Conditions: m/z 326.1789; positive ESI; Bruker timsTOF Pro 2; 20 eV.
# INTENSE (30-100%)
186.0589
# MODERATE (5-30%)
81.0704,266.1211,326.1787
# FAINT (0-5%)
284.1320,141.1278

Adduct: [M+H]+
Formula: C17H27NO3S
Smiles: CCS(=O)(=O)c1ccccc1NC1CCC(OC(C)C)CC1
